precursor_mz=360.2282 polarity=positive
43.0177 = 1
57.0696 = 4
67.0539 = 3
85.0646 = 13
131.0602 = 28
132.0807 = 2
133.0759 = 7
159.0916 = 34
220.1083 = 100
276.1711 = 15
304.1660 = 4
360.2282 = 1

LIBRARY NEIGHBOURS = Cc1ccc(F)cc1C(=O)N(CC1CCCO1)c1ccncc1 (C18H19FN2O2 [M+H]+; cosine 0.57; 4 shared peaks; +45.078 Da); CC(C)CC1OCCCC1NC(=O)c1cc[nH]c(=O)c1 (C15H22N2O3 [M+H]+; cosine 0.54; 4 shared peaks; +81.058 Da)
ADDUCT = [M+H]+
NEUTRAL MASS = 359.2209
FORMULA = C20H29N3O3
PRECURSOR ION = C20H30N3O3+
FRAGMENTS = 220.1083 C11H14N3O2+, 159.0916 C10H11N2+, 131.0602 C8H7N2+
DIAGNOSTIC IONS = 57.0696 = butyl cation
SMILES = CC(Cc1cccc2c1cnn2C1CCCCO1)NC(=O)OC(C)(C)C
INSTRUMENT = Orbitrap ID-X
COLLISION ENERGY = merged NCE 15/20/60
